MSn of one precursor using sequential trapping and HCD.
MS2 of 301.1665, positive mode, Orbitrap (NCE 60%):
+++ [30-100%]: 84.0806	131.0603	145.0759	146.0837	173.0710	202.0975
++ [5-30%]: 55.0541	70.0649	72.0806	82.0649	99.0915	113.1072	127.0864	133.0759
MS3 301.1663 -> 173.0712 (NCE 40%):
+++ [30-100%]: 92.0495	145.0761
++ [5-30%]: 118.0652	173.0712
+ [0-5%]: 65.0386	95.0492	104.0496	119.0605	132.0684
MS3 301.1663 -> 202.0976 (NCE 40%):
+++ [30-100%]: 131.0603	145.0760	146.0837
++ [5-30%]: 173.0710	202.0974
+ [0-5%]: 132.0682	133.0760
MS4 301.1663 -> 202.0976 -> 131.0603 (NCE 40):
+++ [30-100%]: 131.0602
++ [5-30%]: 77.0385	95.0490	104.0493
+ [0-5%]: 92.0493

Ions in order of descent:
C16H21N4O2+ -(C6H12N2O)-> C10H9N2O+
C16H21N4O2+ -(C5H9NO)-> C11H12N3O+ -(C3H5NO)-> C8H7N2+
adduct	[M+H]+
formula	C16H20N4O2
smiles	Cc1nc2ccccc2n1CC(=O)N1CC(=O)NCC1(C)C
